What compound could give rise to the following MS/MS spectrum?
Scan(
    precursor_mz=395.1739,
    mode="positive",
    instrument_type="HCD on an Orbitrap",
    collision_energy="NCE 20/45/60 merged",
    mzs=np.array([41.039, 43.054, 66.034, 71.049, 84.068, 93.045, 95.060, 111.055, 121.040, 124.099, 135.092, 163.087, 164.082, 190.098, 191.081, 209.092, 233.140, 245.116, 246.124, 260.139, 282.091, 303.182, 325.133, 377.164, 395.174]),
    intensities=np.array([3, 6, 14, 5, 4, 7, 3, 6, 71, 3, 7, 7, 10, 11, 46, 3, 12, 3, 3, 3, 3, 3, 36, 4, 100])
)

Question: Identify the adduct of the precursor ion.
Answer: [M+H]+
Question: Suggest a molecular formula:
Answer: C18H26N4O4S
Question: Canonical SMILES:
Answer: CC(C)C(=O)Nc1cc(C(=O)N2CCN(C3CCS(=O)(=O)C3)CC2)ccn1
